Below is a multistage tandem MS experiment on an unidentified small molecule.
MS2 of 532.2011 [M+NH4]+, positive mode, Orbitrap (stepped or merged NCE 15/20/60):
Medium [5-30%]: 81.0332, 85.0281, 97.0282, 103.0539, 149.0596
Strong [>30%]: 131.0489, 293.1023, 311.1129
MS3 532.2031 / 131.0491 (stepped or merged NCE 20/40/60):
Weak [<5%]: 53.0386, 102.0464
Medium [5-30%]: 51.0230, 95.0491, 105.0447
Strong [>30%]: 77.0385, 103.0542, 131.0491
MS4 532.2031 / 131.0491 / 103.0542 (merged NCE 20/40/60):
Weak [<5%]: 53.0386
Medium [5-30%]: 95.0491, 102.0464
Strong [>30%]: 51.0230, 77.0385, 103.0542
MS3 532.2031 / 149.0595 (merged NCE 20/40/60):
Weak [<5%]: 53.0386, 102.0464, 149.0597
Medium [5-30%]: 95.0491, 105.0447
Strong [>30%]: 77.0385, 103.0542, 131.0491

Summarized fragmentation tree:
C23H34NO13+, minus C14H27NO12 gives C9H7O+, minus CO gives C8H7+
C23H34NO13+, minus C14H25NO11 gives C9H9O2+
Question: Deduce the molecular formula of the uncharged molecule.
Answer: C23H30O13
Question: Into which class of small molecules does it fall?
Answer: Cinnamic acids and derivatives / Cinnamic acid esters
Question: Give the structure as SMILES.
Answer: CC(=O)OC1C(CO)OC(CO)(OC2OC(COC(=O)C=Cc3ccccc3)C(O)C(O)C2O)C1O
